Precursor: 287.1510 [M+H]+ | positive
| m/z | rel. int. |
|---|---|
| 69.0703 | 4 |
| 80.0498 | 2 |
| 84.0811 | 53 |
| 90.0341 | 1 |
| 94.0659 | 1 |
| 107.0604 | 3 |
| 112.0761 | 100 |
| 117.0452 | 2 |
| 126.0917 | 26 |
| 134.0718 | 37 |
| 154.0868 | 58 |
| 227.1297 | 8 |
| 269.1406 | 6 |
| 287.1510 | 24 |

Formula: C15H18N4O2
Smiles: CC(=O)N1CCCC(C(=O)Nc2ccc3c[nH]nc3c2)C1
Instrument: Bruker timsTOF Pro 2
Collision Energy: 20/40/60 eV combined
Ccs: 170.7
